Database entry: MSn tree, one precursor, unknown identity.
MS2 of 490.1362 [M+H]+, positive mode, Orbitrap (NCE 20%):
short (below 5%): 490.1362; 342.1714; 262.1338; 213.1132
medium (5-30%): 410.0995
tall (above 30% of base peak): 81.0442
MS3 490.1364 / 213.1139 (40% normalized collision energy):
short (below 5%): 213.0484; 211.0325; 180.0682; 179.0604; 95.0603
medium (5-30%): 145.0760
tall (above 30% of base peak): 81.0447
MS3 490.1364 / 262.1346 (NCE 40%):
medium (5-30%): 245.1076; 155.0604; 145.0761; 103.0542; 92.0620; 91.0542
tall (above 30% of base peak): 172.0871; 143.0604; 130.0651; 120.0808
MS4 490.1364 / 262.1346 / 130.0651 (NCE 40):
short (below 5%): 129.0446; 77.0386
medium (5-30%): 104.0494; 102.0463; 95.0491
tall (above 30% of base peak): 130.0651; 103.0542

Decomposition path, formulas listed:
C25H24N5O2S2+, minus C13H11NO2S2 gives C12H13N4+
C25H24N5O2S2+, minus C8H8N2O2S2 gives C17H16N3+, minus C8H8N2 gives C9H8N+
Give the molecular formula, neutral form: C25H23N5O2S2. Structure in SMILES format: N#Cc1ccc2c(c1)CN(S(=O)(=O)c1cccs1)C(Cc1ccccc1)CN2Cc1cnc[nH]1.
